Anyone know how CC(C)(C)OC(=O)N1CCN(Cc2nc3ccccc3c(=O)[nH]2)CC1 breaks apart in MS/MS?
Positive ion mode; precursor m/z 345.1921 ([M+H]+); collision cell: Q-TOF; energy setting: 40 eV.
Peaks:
major [>30%]: 143.0821 99.0918 | moderate [5-30%]: 245.1405 70.0653 | minor [<5%]: 84.0684
